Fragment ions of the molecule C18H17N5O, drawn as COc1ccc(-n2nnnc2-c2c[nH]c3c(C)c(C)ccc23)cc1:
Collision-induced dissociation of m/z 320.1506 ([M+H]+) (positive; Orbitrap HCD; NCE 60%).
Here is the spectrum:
strong (>30%): 234.1030 249.1265 262.0981 277.1230
medium (5-30%): 95.0488 170.0837 207.0919 248.1188
